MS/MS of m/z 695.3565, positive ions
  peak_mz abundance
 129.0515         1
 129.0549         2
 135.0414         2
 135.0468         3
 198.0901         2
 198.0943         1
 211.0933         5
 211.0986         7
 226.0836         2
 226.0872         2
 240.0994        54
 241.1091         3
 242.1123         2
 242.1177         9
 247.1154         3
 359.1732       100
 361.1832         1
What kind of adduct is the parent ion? [2M+Na]+. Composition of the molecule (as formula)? C21H24N2O2. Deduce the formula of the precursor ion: C42H48N4NaO4+. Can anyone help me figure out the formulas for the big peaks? 359.1732 C21H24N2NaO2+; 242.1177 C15H16NO2+; 240.0994 C13H15NNaO2+. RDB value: 11. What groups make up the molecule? amide, aniline nitrogen, benzene ring. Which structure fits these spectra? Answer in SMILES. O=C(CC1CCCO1)Nc1ccccc1CN1CCc2ccccc21. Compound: N-{2-[(2,3-dihydro-1H-indol-1-yl)methyl]phenyl}-2-(oxolan-2-yl)acetamide. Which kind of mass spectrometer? Bruker timsTOF Pro 2. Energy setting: 60 eV. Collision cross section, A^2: 262.2.
